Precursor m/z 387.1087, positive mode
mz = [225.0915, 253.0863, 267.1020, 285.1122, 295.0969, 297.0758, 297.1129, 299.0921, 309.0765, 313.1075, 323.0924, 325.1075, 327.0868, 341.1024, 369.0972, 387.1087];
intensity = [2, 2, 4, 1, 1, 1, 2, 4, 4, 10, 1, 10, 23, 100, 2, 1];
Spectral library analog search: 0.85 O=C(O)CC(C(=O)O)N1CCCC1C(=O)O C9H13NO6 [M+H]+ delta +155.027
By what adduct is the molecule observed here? [M+H]+
Candidate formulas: C16H17F3N4O2S (-2.6 ppm), C16H23ClF3O3P (-2.9 ppm), C20H18O8 (+3.3 ppm), C15H23N4O2PS2 (+3.7 ppm), C14H19FN6O2S2 (+5.0 ppm); 87 CHNOPSFCl formulas within 5 ppm
Deduce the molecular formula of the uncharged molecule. C20H18O8
For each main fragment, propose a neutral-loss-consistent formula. 341.1024 C19H17O6+, 327.0868 C18H15O6+, 325.1075 C19H17O5+
Propose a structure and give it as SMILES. COc1c(C2=CC(=O)CC(OC)C(=O)O2)cc(O)c(-c2ccc(O)cc2)c1O
Instrument: Orbitrap ID-X
CE: NCE 20
